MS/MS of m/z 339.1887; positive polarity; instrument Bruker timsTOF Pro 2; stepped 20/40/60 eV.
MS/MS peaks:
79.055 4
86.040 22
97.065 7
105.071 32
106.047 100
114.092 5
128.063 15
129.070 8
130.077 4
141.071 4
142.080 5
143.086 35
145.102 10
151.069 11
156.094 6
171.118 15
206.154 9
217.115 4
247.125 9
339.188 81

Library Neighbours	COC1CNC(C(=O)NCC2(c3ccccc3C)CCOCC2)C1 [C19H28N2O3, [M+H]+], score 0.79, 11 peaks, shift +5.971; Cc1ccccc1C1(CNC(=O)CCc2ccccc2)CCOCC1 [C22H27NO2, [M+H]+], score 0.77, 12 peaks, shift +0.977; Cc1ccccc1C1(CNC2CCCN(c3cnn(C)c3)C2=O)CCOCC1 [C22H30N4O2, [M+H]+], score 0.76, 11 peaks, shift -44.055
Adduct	[M+H]+
Candidate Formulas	C13H22N8O3 (-0.2 ppm), C18H24F2N2O2 (+2.5 ppm), C16H23F5N2 (+9.7 ppm); 34 CHNOPSFCl formulas within 10 ppm
Formula	C18H24F2N2O2
Smiles	Cc1ccccc1C1(CNC(=O)C2CC(F)(F)CN2)CCOCC1
Name	4,4-difluoro-N-{[4-(2-methylphenyl)oxan-4-yl]methyl}pyrrolidine-2-carboxamide
